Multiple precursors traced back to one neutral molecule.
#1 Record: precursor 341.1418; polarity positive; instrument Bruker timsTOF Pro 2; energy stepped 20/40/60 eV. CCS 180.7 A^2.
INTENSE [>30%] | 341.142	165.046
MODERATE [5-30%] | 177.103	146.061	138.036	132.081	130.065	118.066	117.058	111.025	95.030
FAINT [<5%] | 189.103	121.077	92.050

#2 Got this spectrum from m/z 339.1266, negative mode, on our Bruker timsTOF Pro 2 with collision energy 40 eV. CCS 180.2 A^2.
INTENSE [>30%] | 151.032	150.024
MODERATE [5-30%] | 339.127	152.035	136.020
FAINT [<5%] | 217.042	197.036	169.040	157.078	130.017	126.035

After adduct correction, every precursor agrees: 340.1345 from 341.1418 as [M+H]+, 340.1339 from 339.1266 as [M-H]-.
1. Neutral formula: C18H17FN4O2
2. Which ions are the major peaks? from the [M-H]- precursor, 151.032 C7H4FN2O-, 150.024 C7H3FN2O-, 136.020 C7H3FNO-
3. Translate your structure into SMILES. C1(=O)CC(CNc2nc3cc(F)ccc3o2)C(c2cccnc2)N1C
